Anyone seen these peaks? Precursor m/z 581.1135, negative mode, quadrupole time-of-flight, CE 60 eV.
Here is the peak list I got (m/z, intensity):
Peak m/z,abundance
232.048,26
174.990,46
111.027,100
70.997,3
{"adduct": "[2M-H]-", "formula": "C11H17NO4S2", "smiles": "Cc1cc(C)c(S(=O)(=O)N(CC(=O)O)C(C)C)s1"}
